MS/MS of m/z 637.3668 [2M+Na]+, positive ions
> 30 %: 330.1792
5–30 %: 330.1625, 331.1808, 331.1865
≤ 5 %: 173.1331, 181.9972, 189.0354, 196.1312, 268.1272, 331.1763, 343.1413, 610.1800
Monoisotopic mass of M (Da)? 307.1896. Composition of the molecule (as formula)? C16H25N3O3. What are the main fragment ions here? 330.1792 C16H25N3NaO3+. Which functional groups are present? amide; piperidine; pyrimidine. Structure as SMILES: CCCC1C(C)CCCN1C(=O)Cn1ccc(=O)n(C)c1=O. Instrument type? Bruker timsTOF Pro 2. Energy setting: stepped 20/40/60 eV.
